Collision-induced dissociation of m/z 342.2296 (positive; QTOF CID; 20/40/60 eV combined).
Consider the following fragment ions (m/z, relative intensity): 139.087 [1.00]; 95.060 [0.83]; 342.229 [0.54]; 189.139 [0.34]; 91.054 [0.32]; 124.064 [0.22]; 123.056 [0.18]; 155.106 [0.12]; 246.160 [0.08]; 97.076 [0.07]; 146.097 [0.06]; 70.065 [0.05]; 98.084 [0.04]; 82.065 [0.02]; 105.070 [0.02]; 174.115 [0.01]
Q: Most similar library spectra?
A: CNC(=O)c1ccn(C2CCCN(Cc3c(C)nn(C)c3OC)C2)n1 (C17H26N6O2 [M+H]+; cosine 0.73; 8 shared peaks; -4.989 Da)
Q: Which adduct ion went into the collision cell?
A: [M+H]+
Q: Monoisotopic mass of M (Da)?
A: 341.2216
Q: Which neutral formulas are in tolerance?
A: C19H27N5O (+2.2 ppm), C13H29F2N5O3 (-4.5 ppm), C18H31NO5 (+6.2 ppm), C16H31N5OS (-7.6 ppm), C13H32ClN5O3 (+8.7 ppm); 17 CHNOPSFCl formulas within 10 ppm
Q: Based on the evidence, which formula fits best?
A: C19H27N5O
Q: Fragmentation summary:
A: 189.139 C12H17N2+, 139.087 C7H11N2O+, 95.060 C5H7N2+
Q: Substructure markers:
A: 91.054 = benzyl/tropylium
Q: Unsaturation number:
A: 9
Q: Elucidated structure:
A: CN(Cc1cnn(C)c1)C(=O)CN1CCN(Cc2ccccc2)CC1
